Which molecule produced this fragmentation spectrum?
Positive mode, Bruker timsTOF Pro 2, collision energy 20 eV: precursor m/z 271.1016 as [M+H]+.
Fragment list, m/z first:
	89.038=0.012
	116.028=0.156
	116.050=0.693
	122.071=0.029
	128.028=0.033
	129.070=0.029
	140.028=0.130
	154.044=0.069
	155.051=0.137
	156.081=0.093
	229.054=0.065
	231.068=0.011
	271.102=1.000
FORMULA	C14H14N4S
SMILES	C=CCn1c(C)nnc1SCc1cccc(C#N)c1
